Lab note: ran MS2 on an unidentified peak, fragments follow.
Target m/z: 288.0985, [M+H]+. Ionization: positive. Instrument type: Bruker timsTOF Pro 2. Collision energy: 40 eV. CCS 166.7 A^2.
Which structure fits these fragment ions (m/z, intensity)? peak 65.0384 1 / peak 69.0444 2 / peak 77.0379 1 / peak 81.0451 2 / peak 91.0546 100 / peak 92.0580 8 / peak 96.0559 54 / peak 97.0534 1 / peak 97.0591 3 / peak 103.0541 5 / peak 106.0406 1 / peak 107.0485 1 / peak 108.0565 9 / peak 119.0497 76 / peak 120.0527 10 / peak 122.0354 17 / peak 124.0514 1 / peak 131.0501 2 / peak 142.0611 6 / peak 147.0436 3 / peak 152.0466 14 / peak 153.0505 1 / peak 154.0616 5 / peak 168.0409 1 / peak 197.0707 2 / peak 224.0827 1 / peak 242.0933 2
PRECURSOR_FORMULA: C14H14N3O4+
Assigned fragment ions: 152.0466 C6H6N3O2+, 122.0354 C5H4N3O+, 119.0497 C8H7O+, 96.0559 C4H6N3+, 91.0546 C7H7+
Propose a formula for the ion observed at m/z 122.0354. C5H4N3O+
What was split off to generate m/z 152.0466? C8H8O2
Which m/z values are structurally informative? 91.0546 = benzyl/tropylium
Deduce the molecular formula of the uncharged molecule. C14H13N3O4
What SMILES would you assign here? C(=O)(O)Cn1ccc(NC(=O)C2COc3ccccc32)n1
